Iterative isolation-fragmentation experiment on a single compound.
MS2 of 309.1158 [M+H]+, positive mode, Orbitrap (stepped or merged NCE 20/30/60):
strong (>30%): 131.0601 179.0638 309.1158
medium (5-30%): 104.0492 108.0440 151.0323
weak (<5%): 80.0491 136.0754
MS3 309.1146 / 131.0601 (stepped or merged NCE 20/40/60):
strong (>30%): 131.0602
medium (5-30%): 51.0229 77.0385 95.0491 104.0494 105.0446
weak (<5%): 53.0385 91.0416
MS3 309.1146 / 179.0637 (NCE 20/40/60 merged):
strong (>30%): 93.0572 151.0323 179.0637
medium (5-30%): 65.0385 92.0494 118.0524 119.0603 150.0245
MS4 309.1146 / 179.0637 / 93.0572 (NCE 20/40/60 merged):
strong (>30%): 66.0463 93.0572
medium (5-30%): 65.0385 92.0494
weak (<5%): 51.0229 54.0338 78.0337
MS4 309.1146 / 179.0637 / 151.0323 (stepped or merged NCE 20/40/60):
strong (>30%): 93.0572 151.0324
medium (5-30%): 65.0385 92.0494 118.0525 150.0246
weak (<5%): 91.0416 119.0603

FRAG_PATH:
C17H17N4S+, minus C9H10N2S gives C8H7N2+
C17H17N4S+, minus C8H6N2 gives C9H11N2S+, minus C2H4 gives C7H7N2S+
FORMULA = C17H16N4S
SMILES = c1ccc2c(c1)nc(SCc1nc3ccccc3[nH]1)n2CC
